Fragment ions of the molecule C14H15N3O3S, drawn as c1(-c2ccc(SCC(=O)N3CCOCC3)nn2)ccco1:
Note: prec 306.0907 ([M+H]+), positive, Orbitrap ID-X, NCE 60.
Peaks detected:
91.054 14
100.075 6 C5H10NO+
105.033 4
134.018 3
135.026 3
136.021 3
147.055 3 C8H7N2O+
149.017 3 C7H5N2S+
163.021 9
164.016 4
191.027 100 C9H7N2OS+
219.022 7 C10H7N2O2S+
